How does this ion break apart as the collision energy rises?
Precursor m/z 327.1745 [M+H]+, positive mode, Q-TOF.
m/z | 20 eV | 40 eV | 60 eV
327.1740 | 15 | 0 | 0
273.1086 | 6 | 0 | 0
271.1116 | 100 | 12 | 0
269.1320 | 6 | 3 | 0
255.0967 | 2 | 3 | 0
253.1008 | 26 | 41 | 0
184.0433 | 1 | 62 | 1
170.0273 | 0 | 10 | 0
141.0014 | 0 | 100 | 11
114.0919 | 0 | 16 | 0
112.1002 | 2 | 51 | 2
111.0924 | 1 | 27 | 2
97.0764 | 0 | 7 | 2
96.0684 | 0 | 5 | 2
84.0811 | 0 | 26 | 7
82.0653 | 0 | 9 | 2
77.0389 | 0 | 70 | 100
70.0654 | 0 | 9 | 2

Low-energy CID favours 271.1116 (C12H19N2O3S+), whereas high-energy CID favours 77.0389 (C6H5+).
Fragments: 271.1116 C12H19N2O3S+, 253.1008 C12H17N2O2S+, 184.0433 C8H10NO2S+, 170.0273 C7H8NO2S+, 141.0014 C6H5O2S+, 114.0919 C6H12NO+, 112.1002 C6H12N2+, 111.0924 C6H11N2+
Formula: C16H26N2O3S
Smiles: c1ccccc1S(=O)(=O)NCCNC1CC(C)(C)OC1(C)C
Name: N-{2-[(2,2,5,5-tetramethyloxolan-3-yl)amino]ethyl}benzenesulfonamide
